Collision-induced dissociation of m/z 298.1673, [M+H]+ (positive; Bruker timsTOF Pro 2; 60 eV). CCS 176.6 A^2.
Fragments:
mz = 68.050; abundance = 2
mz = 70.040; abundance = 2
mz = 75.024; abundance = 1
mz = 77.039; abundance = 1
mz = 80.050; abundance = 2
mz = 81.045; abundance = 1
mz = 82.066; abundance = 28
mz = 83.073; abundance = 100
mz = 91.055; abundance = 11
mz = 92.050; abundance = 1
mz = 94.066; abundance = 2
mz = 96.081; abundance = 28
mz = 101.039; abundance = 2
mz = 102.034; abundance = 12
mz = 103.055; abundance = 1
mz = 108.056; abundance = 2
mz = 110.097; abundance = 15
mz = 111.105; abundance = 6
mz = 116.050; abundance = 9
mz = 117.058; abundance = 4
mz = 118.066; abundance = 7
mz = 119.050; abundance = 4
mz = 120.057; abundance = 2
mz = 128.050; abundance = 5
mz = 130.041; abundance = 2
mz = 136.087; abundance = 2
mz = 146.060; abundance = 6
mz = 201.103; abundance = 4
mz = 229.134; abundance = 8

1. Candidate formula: C16H19N5O
2. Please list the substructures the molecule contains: tertiary amine, nitrile, benzene ring, piperidine
3. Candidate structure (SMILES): N#Cc1ccc(OCCN2CCCCC2c2nnc[nH]2)cc1
